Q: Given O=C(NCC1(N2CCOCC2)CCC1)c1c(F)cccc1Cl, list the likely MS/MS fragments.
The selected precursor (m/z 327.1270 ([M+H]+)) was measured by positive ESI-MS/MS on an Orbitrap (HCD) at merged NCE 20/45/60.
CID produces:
strong (>30%): 156.985 [C7H3ClFO+] 327.126 [C16H21ClFN2O2+]
medium (5-30%): 88.075 [C4H10NO+] 138.071 174.012 [C7H6ClFNO+] 240.058 [C12H12ClFNO+]
weak (<5%): 67.054 [C5H7+] 126.091 [C7H12NO+] 136.055 [C8H7FN+] 154.122 [C9H16NO+]
